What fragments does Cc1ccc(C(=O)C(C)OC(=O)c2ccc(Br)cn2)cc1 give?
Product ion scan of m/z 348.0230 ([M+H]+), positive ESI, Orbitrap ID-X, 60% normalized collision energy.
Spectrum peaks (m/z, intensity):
# STRONG, > 30 %
201.9500
# MEDIUM, 5–30 %
157.9602, 173.9552, 79.0416, 96.0444, 112.0394, 119.0856
# WEAK, ≤ 5 %
123.0315, 91.0542, 78.0338
